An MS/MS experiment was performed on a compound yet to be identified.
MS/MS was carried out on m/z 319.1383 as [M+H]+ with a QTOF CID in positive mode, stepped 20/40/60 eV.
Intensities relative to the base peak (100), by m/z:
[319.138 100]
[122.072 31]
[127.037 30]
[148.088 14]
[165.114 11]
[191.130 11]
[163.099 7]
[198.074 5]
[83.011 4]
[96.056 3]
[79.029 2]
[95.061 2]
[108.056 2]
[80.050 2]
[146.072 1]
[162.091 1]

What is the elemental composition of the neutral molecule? C13H17F3N4O2
Resolved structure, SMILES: CC(OCC(F)(F)F)C(=O)N1CCN(c2ncccn2)CC1
